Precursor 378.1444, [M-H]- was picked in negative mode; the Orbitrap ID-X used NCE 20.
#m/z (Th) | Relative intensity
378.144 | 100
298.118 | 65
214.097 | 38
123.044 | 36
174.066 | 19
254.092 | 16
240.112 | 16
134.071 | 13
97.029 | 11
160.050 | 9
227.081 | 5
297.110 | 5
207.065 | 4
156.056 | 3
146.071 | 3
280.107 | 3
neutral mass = 379.1532
candidate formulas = C16H21F4N3O3 (-0.6 ppm), C12H20F3N9S (+0.6 ppm), C16H24ClF6N (+4.0 ppm), C21H21N3O4 (-4.0 ppm); 48 CHNOPSFCl formulas within 5 ppm
formula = C21H21N3O4
fragments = 298.118 C16H16N3O3-, 214.097 C12H12N3O-, 123.044 C7H7O2-
smiles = COc1ccccc1OCC(=O)Nc1c(C#N)c(C)c(C)n1Cc1ccco1
